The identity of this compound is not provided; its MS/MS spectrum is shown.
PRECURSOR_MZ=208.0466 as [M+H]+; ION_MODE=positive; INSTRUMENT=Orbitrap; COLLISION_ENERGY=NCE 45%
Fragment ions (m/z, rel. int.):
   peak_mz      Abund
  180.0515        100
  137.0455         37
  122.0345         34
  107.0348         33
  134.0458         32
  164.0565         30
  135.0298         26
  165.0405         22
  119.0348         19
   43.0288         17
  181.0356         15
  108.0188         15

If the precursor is [M+H]+, then M = 208.0466 - 1.0073 = 207.0393 Da.
Only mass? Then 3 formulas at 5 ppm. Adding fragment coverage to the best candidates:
C7H5N5O3 +0.4 ppm, 100%
C5H7F2N5S +1.5 ppm, 17%
C7H13NO2S2 +2.7 ppm, 61%
Flag: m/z 134.0458 has no C7H13NO2S2-derived formula; C7H5N5O3 gives C5H4N5+.
Looks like C7H5N5O3 is the answer: fragments fit, +0.4 ppm, RDBE 8.
Explained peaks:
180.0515 C6H6N5O2+, loss of carbon monoxide (CO)
165.0405 C6H5N4O2+, loss of CHNO
164.0565 C6H6N5O+, loss of carbon dioxide (CO2)
134.0458 C5H4N5+, loss of C2H2O3
119.0348 C5H3N4+, loss of C2H3NO3
Substructures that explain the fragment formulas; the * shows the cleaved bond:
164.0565 *c1cnc2[nH]c(N)nc(=O)c2n1
Which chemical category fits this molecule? Organoheterocyclic compounds > Pteridines and derivatives
What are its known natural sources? Capsicum annuum
Verdict: pterin-6-carboxylic acid, formula C7H5N5O3, SMILES Nc1nc(=O)c2nc(C(=O)O)cnc2[nH]1.
